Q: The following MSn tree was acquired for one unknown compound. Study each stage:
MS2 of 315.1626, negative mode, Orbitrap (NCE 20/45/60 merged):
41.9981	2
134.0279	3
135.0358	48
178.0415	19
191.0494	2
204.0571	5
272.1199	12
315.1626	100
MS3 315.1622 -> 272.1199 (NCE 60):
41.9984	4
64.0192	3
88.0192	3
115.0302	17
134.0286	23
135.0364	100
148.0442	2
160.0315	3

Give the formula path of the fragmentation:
C17H20FN4O- -(C2H5N)-> C15H15FN3O-
Adduct: [M-H]-
Formula: C17H21FN4O
Smiles: CN1CCC2(CCCN2C(=O)c2cc(F)cc3[nH]cnc23)CC1
